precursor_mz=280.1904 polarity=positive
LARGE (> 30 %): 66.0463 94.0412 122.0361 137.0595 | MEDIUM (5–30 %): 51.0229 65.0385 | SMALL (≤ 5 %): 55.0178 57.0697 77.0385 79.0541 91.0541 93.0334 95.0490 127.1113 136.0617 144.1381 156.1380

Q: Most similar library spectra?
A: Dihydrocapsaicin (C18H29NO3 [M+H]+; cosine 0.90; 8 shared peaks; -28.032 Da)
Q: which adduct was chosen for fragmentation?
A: [M+H]+
Q: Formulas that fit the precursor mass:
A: C14H27F2NS (-0.4 ppm), C16H25NO3 (-1.1 ppm), C11H26ClN5O (+1.9 ppm), C9H25N7OS (-3.6 ppm), C9H22FN7O2 (+4.4 ppm); 6 CHNOPSFCl formulas within 5 ppm
Q: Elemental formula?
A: C16H25NO3
Q: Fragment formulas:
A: 137.0595 C8H9O2+; 122.0361 C7H6O2+; 94.0412 C6H6O+; 77.0385 C6H5+; 66.0463 C5H6+; 65.0385 C5H5+; 51.0229 C4H3+
Q: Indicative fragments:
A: 77.0385 = phenyl; 57.0697 = butyl cation
Q: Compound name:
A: N-vanillyloctanamide
Q: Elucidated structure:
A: CCCCCCCC(=O)NCc1ccc(O)c(OC)c1
Q: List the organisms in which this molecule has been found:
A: Capsicum annuum
Q: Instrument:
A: Orbitrap ID-X, MSn scans merged into one pseudo-MS2
Q: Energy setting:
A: merged NCE 15/20/40/60
